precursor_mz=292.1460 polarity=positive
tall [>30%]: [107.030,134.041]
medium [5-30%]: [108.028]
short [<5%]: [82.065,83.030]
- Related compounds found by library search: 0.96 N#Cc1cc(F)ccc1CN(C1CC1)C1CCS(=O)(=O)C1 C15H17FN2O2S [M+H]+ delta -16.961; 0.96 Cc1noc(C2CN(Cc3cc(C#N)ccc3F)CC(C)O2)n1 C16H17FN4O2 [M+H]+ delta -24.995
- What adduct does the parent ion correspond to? [M+H]+
- How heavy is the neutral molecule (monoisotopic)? 291.1383
- What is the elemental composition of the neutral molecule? C15H18FN3O2
- What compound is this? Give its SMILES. N#Cc1cc(CN2CCC(C(O)C(N)=O)CC2)ccc1F
- Proper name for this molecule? 2-{1-[(3-cyano-4-fluorophenyl)methyl]piperidin-4-yl}-2-hydroxyacetamide
- Which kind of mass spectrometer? Bruker timsTOF Pro 2
- CE: 60 eV
- CCS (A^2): 167.5
